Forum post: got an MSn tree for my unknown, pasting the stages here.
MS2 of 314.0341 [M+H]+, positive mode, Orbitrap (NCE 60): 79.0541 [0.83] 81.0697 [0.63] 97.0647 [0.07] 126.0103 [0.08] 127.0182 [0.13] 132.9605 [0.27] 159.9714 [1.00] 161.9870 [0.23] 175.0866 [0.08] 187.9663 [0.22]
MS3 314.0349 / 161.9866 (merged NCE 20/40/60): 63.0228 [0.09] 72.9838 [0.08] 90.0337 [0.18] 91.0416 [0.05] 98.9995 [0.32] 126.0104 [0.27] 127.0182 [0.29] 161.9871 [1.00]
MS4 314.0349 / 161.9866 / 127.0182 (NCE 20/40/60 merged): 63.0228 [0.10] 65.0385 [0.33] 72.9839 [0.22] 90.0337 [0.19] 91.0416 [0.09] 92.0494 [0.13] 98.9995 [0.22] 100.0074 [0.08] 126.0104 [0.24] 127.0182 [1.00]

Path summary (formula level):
C14H14Cl2NO3+, minus C8H8O3 gives C6H6Cl2N+, minus Cl gives C6H6ClN+
Formula: C14H13Cl2NO3
Smiles: O=C(O)C1CC=CCC1C(=O)Nc1cc(Cl)ccc1Cl
Name: 6-[(2,5-dichlorophenyl)carbamoyl]cyclohex-3-ene-1-carboxylic acid
